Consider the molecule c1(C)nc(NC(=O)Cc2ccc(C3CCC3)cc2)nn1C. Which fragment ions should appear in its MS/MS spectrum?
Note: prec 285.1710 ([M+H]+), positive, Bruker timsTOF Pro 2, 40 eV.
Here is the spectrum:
>30%: 113.0825, 117.0701. 5-30%: 91.0548, 104.0623, 145.1015, 257.1401. <5%: 71.0609, 115.0546, 239.1296.
Ion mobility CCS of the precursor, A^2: 177.1
